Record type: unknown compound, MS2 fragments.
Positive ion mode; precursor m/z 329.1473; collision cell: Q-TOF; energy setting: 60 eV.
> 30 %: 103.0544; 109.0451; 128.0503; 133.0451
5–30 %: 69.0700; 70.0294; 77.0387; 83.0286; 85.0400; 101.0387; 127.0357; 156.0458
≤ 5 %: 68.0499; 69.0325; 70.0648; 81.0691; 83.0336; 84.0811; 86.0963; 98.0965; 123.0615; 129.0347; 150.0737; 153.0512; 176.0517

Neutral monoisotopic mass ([M+H]+): 329.1473 - 1.0073 = 328.1400 Da
With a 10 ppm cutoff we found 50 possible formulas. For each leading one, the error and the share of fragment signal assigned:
C16H19F3N2O2 +0.5 ppm, 100%
C11H17FN8O3 -2.3 ppm, 100%
C19H18F2N2O +4.0 ppm, 100%
Fragments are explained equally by C16H19F3N2O2 and C11H17FN8O3; identified formula C16H19F3N2O2 (+0.5 ppm, RDBE 7).
Explaining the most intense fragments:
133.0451 C9H6F+, loss of C7H14F2N2O2
103.0544 C8H7+, loss of C8H13F3N2O2
85.0400 C3H5N2O+, loss of C13H15F3O
77.0387 C6H5+, loss of C10H15F3N2O2; phenyl
69.0700 C5H9+, loss of C11H11F3N2O2
Assign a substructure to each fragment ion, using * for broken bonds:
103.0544 *CC(*)c1ccccc1
77.0387 *c1ccccc1
69.0700 *C(*)C(C)CC
Candidate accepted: CCC(C)C1NC(=O)N(CC(c2ccccc2)C(F)(F)F)C1=O, C16H19F3N2O2.
